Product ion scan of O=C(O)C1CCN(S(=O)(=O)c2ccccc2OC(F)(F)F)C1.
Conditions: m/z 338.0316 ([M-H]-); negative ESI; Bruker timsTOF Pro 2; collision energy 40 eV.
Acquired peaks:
84.9898 999
176.0324 26
224.9841 147
239.9950 229
294.0406 103
